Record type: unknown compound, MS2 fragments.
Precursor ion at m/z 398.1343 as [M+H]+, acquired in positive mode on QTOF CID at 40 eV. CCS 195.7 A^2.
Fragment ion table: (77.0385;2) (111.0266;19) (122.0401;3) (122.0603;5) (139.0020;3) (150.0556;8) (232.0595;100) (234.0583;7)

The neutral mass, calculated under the [M+H]+ assumption, is 398.1343 - 1.0073 = 397.1270 Da.
formula_candidates=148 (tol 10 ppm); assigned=C21H20FN3O2S; error=+2.5 ppm; rdbe=13
Consistent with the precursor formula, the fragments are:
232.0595 C13H11FNS+, loss of C8H10N2O2
150.0556 C8H8NO2+, loss of C13H13FN2S
122.0603 C7H8NO+, loss of C14H13FN2OS
Structure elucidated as Cc1ccn(CC(=O)NC2CCCc3nc(-c4ccc(F)cc4)sc32)c(=O)c1; its formula is C21H20FN3O2S.
